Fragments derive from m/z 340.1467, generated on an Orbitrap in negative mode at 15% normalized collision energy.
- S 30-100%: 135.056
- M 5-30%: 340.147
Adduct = [M-H]-
Formula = C19H20FN3O2
Rdbe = 11
Smiles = NC(=O)c1ccc(NC(=O)N2CCCC2Cc2ccc(F)cc2)cc1
